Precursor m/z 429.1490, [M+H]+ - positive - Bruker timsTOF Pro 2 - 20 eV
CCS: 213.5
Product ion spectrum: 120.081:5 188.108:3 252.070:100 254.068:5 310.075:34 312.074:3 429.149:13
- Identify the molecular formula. C22H24N2O5S
- Structure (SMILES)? C(=O)(OCC(=O)N1CCc2ccccc21)c1ccc(S(=O)(=O)N2CCCCC2)cc1
